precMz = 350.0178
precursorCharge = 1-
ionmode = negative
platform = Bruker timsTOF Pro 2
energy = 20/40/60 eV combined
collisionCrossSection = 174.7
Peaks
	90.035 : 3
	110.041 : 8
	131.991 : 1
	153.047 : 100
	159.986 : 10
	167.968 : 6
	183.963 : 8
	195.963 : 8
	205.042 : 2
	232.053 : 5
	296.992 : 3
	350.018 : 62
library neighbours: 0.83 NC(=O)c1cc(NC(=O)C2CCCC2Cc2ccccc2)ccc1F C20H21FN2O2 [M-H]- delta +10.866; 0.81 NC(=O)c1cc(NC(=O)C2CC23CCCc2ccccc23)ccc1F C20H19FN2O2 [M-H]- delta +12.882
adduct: [M-H]-
formula: C15H11ClFN3O2S
precursor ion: C15H10ClFN3O2S-
fragments: 195.963 C8H3ClNOS-, 159.986 C8H2NOS-, 153.047 C7H6FN2O-
smiles: NC(=O)c1cc(NCc2cnoc2-c2ccc(Cl)s2)ccc1F
